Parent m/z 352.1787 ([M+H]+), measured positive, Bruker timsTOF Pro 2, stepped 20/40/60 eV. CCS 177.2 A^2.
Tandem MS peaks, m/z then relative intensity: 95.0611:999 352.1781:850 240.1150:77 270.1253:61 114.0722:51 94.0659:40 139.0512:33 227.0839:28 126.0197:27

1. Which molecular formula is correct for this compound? C16H22FN5O3
2. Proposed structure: COc1cc(C(=O)N(C)CC2CC(F)CN2Cc2nccn2C)on1
